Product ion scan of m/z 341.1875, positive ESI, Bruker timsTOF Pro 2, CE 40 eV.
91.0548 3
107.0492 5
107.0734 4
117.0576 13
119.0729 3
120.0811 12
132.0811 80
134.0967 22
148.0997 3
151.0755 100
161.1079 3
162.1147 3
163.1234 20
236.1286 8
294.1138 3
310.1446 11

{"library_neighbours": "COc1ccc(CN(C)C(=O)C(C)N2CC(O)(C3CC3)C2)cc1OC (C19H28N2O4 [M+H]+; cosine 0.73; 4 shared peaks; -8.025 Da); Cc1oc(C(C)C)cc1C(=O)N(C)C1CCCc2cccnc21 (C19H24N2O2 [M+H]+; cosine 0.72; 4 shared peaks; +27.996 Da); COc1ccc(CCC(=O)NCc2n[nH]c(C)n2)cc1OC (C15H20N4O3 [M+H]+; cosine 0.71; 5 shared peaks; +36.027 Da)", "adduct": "[M+H]+", "candidate_formulas": "C17H31ClF2S (-0.2 ppm), C12H26ClFN6O2 (+3.7 ppm), C20H24N2O3 (+4.5 ppm); 40 CHNOPSFCl formulas within 10 ppm", "formula": "C20H24N2O3", "fragments": "310.1446 C19H20NO3+, 236.1286 C13H18NO3+, 163.1234 C10H15N2+, 151.0755 C9H11O2+, 134.0967 C9H12N+, 132.0811 C9H10N+, 120.0811 C8H10N+, 117.0576 C8H7N+", "smiles": "COc1ccc(CC(=O)N2CCN(C)Cc3ccccc32)cc1OC"}
